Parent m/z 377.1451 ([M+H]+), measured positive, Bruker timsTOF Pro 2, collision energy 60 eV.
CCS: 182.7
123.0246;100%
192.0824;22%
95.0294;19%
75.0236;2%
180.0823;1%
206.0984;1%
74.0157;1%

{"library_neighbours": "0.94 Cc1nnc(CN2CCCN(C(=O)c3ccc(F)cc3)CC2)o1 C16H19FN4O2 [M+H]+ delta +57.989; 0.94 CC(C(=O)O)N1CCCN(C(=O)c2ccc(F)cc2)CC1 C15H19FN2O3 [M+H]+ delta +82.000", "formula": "C18H21FN4O2S", "precursor_ion": "C18H22FN4O2S+", "fragments": "192.0824 C11H11FNO+, 123.0246 C7H4FO+, 95.0294 C6H4F+", "groups": "amide; tertiary amine; benzene ring; thiazole; aryl fluoride", "smiles": "C1CN(C(C)C(=O)Nc2nccs2)CCCN1C(=O)c1ccc(F)cc1"}
